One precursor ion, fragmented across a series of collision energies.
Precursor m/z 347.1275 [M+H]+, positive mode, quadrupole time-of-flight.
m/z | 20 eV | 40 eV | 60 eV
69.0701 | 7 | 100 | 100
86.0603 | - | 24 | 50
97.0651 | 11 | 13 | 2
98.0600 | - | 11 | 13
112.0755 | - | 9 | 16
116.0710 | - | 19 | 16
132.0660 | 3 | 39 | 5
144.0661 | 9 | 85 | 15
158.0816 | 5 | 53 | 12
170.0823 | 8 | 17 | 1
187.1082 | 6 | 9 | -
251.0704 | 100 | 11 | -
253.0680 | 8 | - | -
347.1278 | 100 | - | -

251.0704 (C8H15N2O5S+) rules the low-energy spectrum, and 69.0701 (C5H9+) rules the high-energy one.
1. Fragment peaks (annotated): 251.0704 C8H15N2O5S+, 132.0660 C5H10NO3+, 116.0710 C5H10NO2+, 112.0755 C6H10NO+, 98.0600 C5H8NO+, 97.0651 C6H9O+, 86.0603 C4H8NO+, 69.0701 C5H9+
2. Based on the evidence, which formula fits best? C14H22N2O6S
3. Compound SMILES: O=C(O)C1CN(S(=O)(=O)C2CN(C(=O)C3CCCC3)C2)CCO1
